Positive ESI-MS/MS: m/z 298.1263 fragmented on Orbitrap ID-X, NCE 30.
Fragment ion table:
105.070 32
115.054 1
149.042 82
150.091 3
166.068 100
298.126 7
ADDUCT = [M+H-H2O]+
NEUTRAL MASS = 315.1293
PRECURSOR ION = C18H20NOS+
FRAGMENTS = 166.068 C9H12NS+, 150.091 C9H12NO+, 149.042 C9H9S+, 105.070 C8H9+
FORMULA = C18H21NO2S
RDBE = 9
GROUPS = amide; alcohol; benzene ring; thiophene
SMILES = Cc1cccc(CC(=O)NCC2(O)CCCc3sccc32)c1
NAME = N-[(4-hydroxy-4,5,6,7-tetrahydro-1-benzothiophen-4-yl)methyl]-2-(3-methylphenyl)acetamide
